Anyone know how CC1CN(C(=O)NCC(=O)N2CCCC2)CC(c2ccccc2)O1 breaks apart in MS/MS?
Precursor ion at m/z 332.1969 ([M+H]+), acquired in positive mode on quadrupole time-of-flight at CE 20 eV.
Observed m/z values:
72.081 = 24
121.065 = 4
155.082 = 100
160.112 = 4
178.123 = 49
204.102 = 30
233.129 = 13
261.124 = 70
332.198 = 9
CCS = 188.3
